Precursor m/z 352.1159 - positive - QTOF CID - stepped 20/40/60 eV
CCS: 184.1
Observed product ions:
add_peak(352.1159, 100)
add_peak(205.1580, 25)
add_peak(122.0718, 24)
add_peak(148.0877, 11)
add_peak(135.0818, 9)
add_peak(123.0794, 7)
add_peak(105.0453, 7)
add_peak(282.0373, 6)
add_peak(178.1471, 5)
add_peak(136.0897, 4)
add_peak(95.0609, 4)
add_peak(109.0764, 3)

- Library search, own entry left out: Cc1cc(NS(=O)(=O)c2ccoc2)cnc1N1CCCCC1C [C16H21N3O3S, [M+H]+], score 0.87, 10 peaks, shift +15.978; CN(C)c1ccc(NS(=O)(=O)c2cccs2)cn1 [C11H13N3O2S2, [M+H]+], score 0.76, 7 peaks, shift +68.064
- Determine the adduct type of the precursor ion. [M+H]+
- Formulas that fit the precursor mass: C13H22FN3O3S2 (-0.1 ppm), C12H24ClF2NO4S (+1.0 ppm), C12H18FN3O8 (+2.4 ppm), C16H21N3O2S2 (+3.1 ppm), C16H18FN3O3S (+9.5 ppm); 89 CHNOPSFCl formulas within 10 ppm
- What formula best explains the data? C16H21N3O2S2
- What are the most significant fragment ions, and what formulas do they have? 282.0373 C11H12N3O2S2+, 178.1471 C11H18N2+, 148.0877 C8H10N3+, 122.0718 C6H8N3+, 109.0764 C6H9N2+, 105.0453 C6H5N2+
- Which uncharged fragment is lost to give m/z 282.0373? C5H10
- Anyone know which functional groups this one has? sulfonamide, pyridine, piperidine, thiophene
- Name: N-[5-methyl-6-(2-methylpiperidin-1-yl)pyridin-3-yl]thiophene-3-sulfonamide
- SMILES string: Cc1cc(NS(=O)(=O)c2ccsc2)cnc1N1CCCCC1C
